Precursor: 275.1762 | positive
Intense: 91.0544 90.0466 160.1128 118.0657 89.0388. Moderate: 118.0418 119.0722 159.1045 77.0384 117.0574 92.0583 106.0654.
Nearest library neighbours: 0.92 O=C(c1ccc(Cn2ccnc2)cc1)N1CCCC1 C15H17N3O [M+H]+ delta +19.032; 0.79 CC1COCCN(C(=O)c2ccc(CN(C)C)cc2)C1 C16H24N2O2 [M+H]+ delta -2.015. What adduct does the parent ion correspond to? [M+H]+. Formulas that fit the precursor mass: C16H22N2O2 (+2.9 ppm), C11H23ClN6 (+6.0 ppm), C11H22F4N2O (+7.6 ppm), C9H19FN8O (+8.5 ppm); 9 CHNOPSFCl formulas within 10 ppm. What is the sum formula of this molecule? C16H22N2O2. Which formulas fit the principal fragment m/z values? 160.1128 C11H14N+, 159.1045 C11H13N+, 118.0657 C8H8N+, 118.0418 C8H6O+, 91.0544 C7H7+, 90.0466 C7H6+, 89.0388 C7H5+, 77.0384 C6H5+. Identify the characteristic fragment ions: 91.0544 = benzyl/tropylium, 77.0384 = phenyl. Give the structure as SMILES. CC(C)C(=O)NCc1ccc(C(=O)N2CCCC2)cc1. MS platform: Bruker timsTOF Pro 2. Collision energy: 60 eV. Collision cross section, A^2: 172.7.
